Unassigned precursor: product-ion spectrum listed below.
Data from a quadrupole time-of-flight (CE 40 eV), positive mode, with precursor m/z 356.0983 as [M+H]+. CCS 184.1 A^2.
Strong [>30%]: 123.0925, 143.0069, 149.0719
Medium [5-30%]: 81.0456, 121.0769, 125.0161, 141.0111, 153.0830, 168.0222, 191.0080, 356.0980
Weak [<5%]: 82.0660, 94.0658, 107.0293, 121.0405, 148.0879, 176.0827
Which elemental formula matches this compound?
C16H16ClF2N3O2
Which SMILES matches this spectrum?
O=C(NCc1cc(Cl)ccc1OC(F)F)c1cnn2c1CCCC2
